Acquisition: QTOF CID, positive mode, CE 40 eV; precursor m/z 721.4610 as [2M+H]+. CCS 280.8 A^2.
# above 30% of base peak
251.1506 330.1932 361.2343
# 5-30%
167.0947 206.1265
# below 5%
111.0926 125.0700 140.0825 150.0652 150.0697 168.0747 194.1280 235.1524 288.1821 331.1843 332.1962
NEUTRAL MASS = 360.2274
FORMULA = C18H28N6O2
SMILES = Cc1nn(C)c(C)c1C1C(NCc2noc(C(C)(C)C)n2)CC(=O)N1C
